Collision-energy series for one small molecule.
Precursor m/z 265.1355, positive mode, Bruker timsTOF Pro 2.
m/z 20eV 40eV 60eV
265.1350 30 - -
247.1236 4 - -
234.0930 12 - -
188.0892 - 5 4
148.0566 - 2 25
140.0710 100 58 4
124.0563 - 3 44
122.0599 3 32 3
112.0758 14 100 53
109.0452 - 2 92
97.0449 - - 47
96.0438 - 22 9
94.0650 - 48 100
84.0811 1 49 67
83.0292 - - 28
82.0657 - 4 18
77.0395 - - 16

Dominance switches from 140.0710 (C7H10NO2+) to 94.0650 (C6H8N+) across the collision energy range.
- Adduct: [M+H]+
- Interpreted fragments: 234.0930 C13H13FNO2+; 148.0566 C9H7FN+; 140.0710 C7H10NO2+; 124.0563 C7H7FN+; 122.0599 C7H8NO+; 112.0758 C6H10NO+; 109.0452 C7H6F+; 97.0449 C6H6F+
- Composition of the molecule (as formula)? C14H17FN2O2
- Proposed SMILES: Cc1cc(NC(=O)C2CCN(C)C(=O)C2)ccc1F
